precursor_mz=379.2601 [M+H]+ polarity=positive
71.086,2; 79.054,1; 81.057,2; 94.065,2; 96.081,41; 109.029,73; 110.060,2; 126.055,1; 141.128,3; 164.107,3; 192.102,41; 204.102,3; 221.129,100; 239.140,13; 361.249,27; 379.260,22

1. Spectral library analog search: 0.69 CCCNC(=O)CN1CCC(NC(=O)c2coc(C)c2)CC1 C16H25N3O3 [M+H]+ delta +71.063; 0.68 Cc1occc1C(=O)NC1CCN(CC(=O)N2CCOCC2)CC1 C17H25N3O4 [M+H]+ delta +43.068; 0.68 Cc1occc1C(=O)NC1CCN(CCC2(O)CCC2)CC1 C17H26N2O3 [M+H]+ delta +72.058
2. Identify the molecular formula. C21H34N2O4
3. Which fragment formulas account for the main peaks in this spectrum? 361.249 C21H33N2O3+; 221.129 C12H17N2O2+; 192.102 C11H14NO2+; 109.029 C6H5O2+; 96.081 C6H10N+
4. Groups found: amide; alcohol; piperidine; furan
5. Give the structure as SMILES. N(CC1(O)CCN(C(=O)CC(CC)C(C)(C)C)CC1)C(=O)c1occc1C
6. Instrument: Bruker timsTOF Pro 2
7. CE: 20/40/60 eV combined
8. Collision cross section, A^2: 201.9
